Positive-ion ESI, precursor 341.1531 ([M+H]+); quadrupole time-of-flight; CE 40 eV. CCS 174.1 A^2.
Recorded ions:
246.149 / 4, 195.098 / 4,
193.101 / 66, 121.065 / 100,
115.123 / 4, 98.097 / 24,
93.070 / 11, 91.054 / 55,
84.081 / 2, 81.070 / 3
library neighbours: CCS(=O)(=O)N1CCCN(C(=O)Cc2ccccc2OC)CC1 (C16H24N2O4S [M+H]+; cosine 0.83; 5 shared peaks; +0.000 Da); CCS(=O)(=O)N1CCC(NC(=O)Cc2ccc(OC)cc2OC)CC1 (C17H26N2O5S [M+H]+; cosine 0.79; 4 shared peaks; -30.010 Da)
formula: C16H24N2O4S
fragments: 121.065 C8H9O+; 98.097 C6H12N+; 91.054 C7H7+
diagnostic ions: 91.054 = benzyl/tropylium, 84.081 = tetrahydropyridinium (piperidine type)
rdbe: 6
groups: amide; methoxy; sulfonamide; benzene ring; piperidine
smiles: COc1ccccc1CC(=O)N1CCCCC1CNS(C)(=O)=O
